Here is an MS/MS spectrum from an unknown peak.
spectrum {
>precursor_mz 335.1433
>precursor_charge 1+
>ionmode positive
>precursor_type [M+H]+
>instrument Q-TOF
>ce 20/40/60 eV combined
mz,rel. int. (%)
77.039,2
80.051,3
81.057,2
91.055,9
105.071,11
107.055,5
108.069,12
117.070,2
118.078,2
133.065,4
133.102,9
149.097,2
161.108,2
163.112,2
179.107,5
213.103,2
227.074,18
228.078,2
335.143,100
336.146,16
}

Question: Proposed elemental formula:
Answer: C17H22N2O3S
Question: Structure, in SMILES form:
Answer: COc1ccc(C(C)(C)C)cc1S(=O)(=O)Nc1ncccc1C
